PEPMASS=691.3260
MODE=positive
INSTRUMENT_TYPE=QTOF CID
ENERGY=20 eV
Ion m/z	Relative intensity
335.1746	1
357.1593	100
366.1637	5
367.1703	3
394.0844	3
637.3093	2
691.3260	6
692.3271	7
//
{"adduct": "[2M+Na]+", "formula": "C18H23FN2O3"}
